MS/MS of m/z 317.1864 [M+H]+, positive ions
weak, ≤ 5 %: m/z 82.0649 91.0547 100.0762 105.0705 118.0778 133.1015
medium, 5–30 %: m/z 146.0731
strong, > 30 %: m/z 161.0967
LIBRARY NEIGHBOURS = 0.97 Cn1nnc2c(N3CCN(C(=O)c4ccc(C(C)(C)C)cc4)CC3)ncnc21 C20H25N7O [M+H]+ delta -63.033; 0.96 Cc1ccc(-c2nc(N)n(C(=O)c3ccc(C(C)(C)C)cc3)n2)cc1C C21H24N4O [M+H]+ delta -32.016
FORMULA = C18H24N2O3
FRAGMENTS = 161.0967 C11H13O+; 146.0731 C10H10O+; 133.1015 C10H13+; 118.0778 C9H10+
GROUPS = amide; benzene ring
SMILES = CC(C)(C)c1ccc(C(=O)NCC(=O)N2CCC23COC3)cc1
INSTRUMENT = Bruker timsTOF Pro 2
COLLISION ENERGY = 40 eV
CCS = 186.3
